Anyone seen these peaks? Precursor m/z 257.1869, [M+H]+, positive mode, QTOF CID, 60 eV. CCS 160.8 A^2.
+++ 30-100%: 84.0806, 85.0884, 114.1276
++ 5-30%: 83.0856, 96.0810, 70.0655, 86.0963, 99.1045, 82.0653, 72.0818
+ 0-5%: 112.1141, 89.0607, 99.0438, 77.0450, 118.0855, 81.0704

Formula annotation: C13H24N2O3
Label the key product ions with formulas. 114.1276 C7H16N+; 96.0810 C6H10N+; 85.0884 C5H11N+; 84.0806 C5H10N+; 83.0856 C6H11+
Resolved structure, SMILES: C(C)(N(C)C(=O)NCC1COCCO1)C1(C)CC1
